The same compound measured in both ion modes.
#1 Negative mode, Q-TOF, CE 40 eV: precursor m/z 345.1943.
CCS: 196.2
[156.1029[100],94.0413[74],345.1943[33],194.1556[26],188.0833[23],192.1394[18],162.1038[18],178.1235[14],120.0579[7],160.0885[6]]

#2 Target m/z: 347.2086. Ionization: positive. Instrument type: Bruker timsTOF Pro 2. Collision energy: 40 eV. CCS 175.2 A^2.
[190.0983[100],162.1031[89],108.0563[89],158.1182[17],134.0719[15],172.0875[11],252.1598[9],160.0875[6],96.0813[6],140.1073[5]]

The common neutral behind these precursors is 346.2016 from 345.1943 as [M-H]-; 346.2013 from 347.2086 as [M+H]+.
{"formula": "C18H26N4O3", "fragments": "from the [M+H]+ precursor, 190.0983 C10H12N3O+, 162.1031 C9H12N3+, 158.1182 C8H16NO2+, 134.0719 C7H8N3+, 108.0563 C5H6N3+", "smiles": "N1(c2cnccn2)CCC(C(=O)N2CCCC(CCC(=O)O)C2)CC1", "name": "3-{1-[1-(pyrazin-2-yl)piperidine-4-carbonyl]piperidin-3-yl}propanoic acid"}
